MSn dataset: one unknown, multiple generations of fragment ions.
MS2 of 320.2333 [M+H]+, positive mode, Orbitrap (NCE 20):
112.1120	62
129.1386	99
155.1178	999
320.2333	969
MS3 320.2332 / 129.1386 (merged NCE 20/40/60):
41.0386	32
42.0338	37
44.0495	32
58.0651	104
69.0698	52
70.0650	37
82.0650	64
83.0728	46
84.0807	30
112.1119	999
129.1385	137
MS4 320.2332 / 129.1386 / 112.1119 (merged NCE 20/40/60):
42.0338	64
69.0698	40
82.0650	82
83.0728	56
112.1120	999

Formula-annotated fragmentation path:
C18H30N3O2+, minus C11H13NO2 gives C7H17N2+, minus H3N gives C7H14N+
formula: C18H29N3O2
smiles: N1(C)CCC(CNC(=O)Nc2ccc(OCCCC)cc2)CC1
